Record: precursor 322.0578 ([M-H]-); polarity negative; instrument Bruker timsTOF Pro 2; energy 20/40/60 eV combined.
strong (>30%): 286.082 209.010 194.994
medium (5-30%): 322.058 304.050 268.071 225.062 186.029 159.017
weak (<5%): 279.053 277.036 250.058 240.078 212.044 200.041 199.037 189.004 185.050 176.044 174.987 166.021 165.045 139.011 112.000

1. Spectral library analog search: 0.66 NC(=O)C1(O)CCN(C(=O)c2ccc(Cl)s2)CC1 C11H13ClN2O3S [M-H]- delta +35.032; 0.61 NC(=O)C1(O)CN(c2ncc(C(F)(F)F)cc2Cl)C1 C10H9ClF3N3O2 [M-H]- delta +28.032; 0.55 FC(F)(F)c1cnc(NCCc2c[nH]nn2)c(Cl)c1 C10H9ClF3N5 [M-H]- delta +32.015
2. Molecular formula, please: C12H13ClF3N3O2
3. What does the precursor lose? ClH (hydrogen chloride) to 286.082
4. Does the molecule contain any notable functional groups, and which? amide, alcohol, pyridine, piperidine, trifluoromethyl, aryl chloride
5. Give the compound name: 1-[3-chloro-5-(trifluoromethyl)pyridin-2-yl]-3-hydroxypiperidine-3-carboxamide
6. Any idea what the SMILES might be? Clc1cc(C(F)(F)F)cnc1N1CCCC(O)(C(N)=O)C1
